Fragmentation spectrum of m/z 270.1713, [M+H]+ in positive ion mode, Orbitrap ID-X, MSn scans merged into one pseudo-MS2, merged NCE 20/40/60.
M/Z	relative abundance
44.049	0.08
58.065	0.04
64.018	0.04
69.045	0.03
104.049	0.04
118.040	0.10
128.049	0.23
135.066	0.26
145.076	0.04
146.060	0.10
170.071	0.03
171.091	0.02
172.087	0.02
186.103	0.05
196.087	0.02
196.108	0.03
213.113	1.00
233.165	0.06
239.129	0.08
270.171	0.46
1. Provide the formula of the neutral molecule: C15H19N5
2. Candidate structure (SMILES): CN1CCN(c2cc(-c3ccccc3)nc(N)n2)CC1
